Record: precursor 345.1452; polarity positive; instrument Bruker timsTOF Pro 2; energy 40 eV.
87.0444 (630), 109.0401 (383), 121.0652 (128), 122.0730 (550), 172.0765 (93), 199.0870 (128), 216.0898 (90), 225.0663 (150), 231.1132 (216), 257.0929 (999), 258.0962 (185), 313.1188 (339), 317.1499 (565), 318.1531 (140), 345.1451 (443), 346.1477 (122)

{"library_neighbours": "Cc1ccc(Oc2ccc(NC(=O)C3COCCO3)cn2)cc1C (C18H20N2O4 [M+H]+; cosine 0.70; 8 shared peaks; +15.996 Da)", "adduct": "[M+H]+", "formula": "C18H20N2O5", "smiles": "COc1cc(C)ccc1Oc1ccc(NC(=O)C2COCCO2)cn1"}
